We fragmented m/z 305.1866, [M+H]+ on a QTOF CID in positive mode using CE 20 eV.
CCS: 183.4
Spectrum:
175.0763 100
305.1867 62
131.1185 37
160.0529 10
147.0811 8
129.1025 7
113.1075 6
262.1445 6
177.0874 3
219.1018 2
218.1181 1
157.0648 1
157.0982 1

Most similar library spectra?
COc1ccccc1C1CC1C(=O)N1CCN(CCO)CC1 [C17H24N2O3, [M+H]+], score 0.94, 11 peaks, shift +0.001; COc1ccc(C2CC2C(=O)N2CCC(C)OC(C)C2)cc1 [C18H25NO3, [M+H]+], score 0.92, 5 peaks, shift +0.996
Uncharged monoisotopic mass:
304.1787
Anyone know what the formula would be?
C17H24N2O3
Main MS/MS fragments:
175.0763 C11H11O2+, 160.0529 C10H8O2+, 147.0811 C10H11O+, 131.1185 C6H15N2O+, 129.1025 C6H13N2O+
Give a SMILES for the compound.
COc1ccc(C2CC2C(=O)N2CCN(CCO)CC2)cc1
Identify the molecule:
2-{4-[2-(4-methoxyphenyl)cyclopropanecarbonyl]piperazin-1-yl}ethan-1-ol
